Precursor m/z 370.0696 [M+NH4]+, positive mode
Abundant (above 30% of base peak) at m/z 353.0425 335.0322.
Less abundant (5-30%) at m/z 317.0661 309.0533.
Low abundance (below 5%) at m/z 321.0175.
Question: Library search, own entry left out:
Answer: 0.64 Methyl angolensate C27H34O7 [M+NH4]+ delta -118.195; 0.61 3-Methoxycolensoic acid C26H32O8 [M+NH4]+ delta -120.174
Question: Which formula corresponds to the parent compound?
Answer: C16H13ClO7
Question: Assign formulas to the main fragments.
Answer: 353.0425 C16H14ClO7+, 335.0322 C16H12ClO6+, 321.0175 C15H10ClO6+, 317.0661 C16H13O7+, 309.0533 C15H14ClO5+
Question: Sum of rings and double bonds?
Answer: 10
Question: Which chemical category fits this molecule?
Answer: Isocoumarins and derivatives
Question: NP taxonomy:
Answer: Shikimates and Phenylpropanoids > Coumarins
Question: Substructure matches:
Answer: ketone; phenol; alcohol; methoxy; benzene ring
Question: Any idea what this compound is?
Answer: (1R)-2-chloro-1,7-dihydroxy-3,9-dimethoxy-1-methylbenzo[c]chromene-4,6-dione
Question: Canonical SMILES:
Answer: COC1=C(Cl)C(C)(O)c2c(oc(=O)c3c(O)cc(OC)cc23)C1=O
Question: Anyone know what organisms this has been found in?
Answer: Rhizopycnis vagum
Question: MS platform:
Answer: Orbitrap ID-X
Question: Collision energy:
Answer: NCE 20%
